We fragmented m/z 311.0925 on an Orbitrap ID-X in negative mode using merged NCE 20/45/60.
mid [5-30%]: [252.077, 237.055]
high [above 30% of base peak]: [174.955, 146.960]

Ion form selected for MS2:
[M-H]-
Provide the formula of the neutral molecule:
C18H16O5
Degree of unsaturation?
11
Q: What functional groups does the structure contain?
lactone; ketone; methoxy; benzene ring
Structure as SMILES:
COc1ccc(C(=O)CC2OC(=O)c3ccccc32)cc1OC
